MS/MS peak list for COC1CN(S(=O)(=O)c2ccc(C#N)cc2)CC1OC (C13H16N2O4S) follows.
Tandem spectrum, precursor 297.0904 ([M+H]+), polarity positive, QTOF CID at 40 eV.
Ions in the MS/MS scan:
68.0506  23;
71.0499  31;
75.0237  27;
83.0372  299;
98.0605  735;
102.0342  999;
120.0453  23;
130.0403  205;
157.0220  34;
165.9964  54
